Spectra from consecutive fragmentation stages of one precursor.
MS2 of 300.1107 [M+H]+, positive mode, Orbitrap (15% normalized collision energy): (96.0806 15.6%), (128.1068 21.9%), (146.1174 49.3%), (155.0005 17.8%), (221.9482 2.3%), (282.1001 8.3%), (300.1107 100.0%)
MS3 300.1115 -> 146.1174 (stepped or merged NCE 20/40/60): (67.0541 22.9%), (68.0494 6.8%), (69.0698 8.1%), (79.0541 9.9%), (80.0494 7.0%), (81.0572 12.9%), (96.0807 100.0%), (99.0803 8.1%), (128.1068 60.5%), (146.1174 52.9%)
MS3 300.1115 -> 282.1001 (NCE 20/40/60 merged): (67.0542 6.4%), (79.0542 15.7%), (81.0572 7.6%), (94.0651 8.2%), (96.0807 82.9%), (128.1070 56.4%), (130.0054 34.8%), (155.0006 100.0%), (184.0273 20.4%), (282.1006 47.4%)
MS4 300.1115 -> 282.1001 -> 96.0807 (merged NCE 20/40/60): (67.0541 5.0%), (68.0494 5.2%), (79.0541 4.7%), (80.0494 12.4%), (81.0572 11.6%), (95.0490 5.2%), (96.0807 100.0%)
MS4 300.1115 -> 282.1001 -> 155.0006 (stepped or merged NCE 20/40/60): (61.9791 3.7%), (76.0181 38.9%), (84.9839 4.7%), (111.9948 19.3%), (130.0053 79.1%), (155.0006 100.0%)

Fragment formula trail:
C13H19ClN3O3+ -(C6H3ClN2O)-> C7H16NO2+
C13H19ClN3O3+ -(H2O)-> C13H17ClN3O2+ -(C7H7ClN2O2)-> C6H10N+
C13H19ClN3O3+ -(H2O)-> C13H17ClN3O2+ -(C7H13NO)-> C6H4ClN2O+
Question: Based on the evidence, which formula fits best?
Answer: C13H18ClN3O3
Question: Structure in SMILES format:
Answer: COCC1(O)CCN(C(=O)Nc2ccc(Cl)cn2)CC1
